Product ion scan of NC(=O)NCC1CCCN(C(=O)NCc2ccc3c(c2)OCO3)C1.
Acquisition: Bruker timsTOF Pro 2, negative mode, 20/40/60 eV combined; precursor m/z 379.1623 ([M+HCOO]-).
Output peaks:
148.0405;3(C8H6NO2-) 156.1146;19(C7H14N3O-) 290.1509;65(C15H20N3O3-) 333.1562;100(C16H21N4O4-) 379.1627;35
